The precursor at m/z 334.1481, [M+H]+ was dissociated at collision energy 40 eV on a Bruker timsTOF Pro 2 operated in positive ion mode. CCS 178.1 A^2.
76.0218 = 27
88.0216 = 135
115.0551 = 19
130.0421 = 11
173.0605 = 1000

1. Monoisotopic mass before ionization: 333.1399
2. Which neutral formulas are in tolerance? C9H24ClN5O6 (-2.1 ppm), C18H23NO3S (+2.9 ppm), C11H26ClFN3O3P (+7.2 ppm), C9H22F2N5O4P (+9.2 ppm); 44 CHNOPSFCl formulas within 10 ppm
3. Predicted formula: C18H23NO3S
4. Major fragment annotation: 173.0605 C11H9O2+; 88.0216 C3H6NS+
5. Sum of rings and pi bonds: 8
6. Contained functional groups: amide; benzene ring; furan
7. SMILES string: CCc1ccc2occ(C(=O)N3CCS(=O)C(C)(C)CC3)c2c1
